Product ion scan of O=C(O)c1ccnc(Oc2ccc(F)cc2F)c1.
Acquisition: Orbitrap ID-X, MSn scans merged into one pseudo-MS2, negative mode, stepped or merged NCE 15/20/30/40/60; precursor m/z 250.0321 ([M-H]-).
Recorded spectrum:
strong (>30%): 129.015 138.035 166.029 186.036
medium (5-30%): 41.998 61.008 89.003 97.008 109.009 136.020
weak (<5%): 64.019 65.003 87.024 94.030 206.042 250.031
